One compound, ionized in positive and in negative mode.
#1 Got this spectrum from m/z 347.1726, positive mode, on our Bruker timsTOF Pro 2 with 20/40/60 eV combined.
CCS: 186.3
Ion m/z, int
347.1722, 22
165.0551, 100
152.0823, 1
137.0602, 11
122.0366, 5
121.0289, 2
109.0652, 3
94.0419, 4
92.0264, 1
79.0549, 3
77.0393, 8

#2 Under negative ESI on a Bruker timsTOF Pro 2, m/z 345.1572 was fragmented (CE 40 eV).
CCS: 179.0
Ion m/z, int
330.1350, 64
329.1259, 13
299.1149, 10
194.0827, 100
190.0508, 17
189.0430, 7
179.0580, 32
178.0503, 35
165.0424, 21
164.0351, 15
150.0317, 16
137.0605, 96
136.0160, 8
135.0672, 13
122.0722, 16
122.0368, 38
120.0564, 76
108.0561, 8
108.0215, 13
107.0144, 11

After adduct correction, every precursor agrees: 346.1653 from 347.1726 as [M+H]+, 346.1645 from 345.1572 as [M-H]-.
1. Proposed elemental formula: C17H22N4O4
2. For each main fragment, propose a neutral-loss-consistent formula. from the [M+H]+ precursor, 165.0551 C9H9O3+; 137.0602 C8H9O2+; 122.0366 C5H4N3O+; 94.0419 C4H4N3+; 77.0393 C6H5+
3. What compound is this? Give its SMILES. c1n[nH]c(C2CCOC2CN(C)C(=O)c2ccc(OC)c(OC)c2)n1
4. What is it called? 3,4-dimethoxy-N-methyl-N-{[(2S,3S)-3-(1H-1,2,4-triazol-5-yl)oxolan-2-yl]methyl}benzamide
